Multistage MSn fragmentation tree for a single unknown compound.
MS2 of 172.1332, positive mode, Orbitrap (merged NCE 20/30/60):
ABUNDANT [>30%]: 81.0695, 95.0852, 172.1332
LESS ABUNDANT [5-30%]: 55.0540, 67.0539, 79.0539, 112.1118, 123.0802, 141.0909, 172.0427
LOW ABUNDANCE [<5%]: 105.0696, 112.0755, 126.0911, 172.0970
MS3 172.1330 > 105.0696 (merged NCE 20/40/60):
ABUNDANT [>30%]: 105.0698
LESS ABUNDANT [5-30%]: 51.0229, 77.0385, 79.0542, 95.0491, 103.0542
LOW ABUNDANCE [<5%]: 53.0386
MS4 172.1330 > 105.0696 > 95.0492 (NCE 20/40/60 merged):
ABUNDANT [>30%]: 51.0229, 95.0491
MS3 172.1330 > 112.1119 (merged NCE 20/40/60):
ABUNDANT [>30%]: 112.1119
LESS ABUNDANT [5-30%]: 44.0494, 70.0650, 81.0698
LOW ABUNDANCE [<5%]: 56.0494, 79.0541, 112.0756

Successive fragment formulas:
C9H18NO2+ -(CH9NO2)-> C8H9+
C9H18NO2+ -(C2H4O2)-> C7H14N+
Q: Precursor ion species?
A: [M+H]+
Q: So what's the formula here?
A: C9H17NO2
Q: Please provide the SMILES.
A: C1CCCCC1(CC(=O)O)NC
